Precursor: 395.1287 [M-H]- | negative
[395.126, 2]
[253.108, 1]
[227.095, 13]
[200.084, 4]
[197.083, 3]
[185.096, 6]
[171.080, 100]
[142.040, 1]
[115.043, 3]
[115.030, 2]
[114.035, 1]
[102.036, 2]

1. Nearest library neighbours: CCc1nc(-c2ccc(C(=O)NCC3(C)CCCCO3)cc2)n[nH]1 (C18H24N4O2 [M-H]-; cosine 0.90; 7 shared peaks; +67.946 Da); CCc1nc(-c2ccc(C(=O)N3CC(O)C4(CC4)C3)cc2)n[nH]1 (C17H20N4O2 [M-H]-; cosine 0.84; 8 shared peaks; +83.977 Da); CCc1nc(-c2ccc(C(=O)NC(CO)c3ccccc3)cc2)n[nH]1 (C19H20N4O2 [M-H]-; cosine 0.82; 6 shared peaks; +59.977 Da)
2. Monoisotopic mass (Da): 396.1353
3. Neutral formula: C21H21ClN4O2
4. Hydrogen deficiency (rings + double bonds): 13
5. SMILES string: CCc1nc(-c2ccc(C(=O)N3CCOC(c4ccccc4Cl)C3)cc2)n[nH]1
6. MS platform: Bruker timsTOF Pro 2
7. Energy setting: 60 eV
8. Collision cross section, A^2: 206.8
